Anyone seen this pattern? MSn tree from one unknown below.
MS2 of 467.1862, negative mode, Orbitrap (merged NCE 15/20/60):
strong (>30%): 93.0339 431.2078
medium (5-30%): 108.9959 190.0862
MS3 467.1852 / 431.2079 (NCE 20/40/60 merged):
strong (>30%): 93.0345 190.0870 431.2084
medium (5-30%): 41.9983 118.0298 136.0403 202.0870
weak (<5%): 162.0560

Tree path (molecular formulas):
C25H28ClN4O3-, minus ClH gives C25H27N4O3-
Adduct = [M+Cl]-
Formula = C25H28N4O3
Smiles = COc1ccccc1C(=O)NC1CCN(C(=O)c2cc(-c3ccc(C)cc3C)n[nH]2)CC1
